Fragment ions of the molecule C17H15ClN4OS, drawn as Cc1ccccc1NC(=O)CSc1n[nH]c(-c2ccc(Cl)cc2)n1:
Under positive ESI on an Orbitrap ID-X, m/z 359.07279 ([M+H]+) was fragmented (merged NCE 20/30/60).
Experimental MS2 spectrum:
strong (> 30 %): 138.01026,224.00447,251.99946,359.07264. medium (5–30 %): 87.00092,137.00246,165.02126,242.01520.
